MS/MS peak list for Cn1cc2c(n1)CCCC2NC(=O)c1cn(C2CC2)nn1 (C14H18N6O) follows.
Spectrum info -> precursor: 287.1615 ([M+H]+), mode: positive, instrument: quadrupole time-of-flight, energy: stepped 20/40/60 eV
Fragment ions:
Faint (≤ 5 %): 121.0762 [C7H9N2+] 178.0981 [C9H12N3O+] 287.1623 [C14H19N6O+]
Moderate (5–30 %): 94.0658 [C6H8N+] 108.0752
Intense (> 30 %): 135.0923 [C8H11N2+]
